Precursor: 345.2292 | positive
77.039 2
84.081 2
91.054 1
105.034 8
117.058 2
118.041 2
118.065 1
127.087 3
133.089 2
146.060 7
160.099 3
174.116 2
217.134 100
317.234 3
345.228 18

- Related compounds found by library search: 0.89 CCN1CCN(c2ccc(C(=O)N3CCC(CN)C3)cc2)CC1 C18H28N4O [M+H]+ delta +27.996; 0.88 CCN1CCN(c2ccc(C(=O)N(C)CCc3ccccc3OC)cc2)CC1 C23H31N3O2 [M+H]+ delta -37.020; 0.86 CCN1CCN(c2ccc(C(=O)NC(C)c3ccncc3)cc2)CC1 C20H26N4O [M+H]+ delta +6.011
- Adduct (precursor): [M+H]+
- Molecular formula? C19H28N4O2
- SMILES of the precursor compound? CCN1CCN(c2ccc(C(=O)N3CCCNC(=O)C3C)cc2)CC1
- Which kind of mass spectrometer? Bruker timsTOF Pro 2
- Which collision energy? 20/40/60 eV combined
- Collision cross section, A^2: 190.7
